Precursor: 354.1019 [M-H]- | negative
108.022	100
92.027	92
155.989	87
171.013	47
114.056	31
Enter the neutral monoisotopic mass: 355.1090
Possible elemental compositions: C11H20Cl2FN7O (+0.4 ppm), C16H21NO6S (+0.6 ppm), C14H24ClFNO4P (-6.7 ppm), C12H14F5N5O2 (+6.8 ppm), C14H20F3NO4S (+7.5 ppm); 83 CHNOPSFCl formulas within 10 ppm
Give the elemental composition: C16H21NO6S
Give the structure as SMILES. CS(=O)(=O)c1ccc(OCCCC(=O)N2CCCC2C(=O)O)cc1
MS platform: Bruker timsTOF Pro 2
Which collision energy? 60 eV
CCS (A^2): 180.5
